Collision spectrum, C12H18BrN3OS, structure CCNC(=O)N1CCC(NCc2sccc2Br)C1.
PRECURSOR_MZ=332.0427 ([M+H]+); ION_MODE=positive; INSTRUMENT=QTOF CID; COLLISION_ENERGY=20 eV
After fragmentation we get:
#1 85.0758 : 9
#2 156.1140 : 4
#3 170.1290 : 6
#4 174.9216 : 100
#5 261.0058 : 29
#6 288.9819 : 2
#7 332.0431 : 15
